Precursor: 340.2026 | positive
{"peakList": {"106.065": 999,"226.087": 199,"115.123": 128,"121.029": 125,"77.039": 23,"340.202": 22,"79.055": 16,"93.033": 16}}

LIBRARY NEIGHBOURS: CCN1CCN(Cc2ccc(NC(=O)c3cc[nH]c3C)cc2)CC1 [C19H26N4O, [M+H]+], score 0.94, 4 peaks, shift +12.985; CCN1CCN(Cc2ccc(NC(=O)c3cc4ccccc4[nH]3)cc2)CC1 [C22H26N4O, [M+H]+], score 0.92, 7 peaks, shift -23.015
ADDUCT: [M+H]+
NEUTRAL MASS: 339.1947
FORMULA: C20H25N3O2
DIAGNOSTIC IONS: 77.039 = phenyl
SMILES: CCN1CCN(Cc2ccc(NC(=O)c3ccccc3O)cc2)CC1
INSTRUMENT: Bruker timsTOF Pro 2
COLLISION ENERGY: stepped 20/40/60 eV
CCS: 194.4
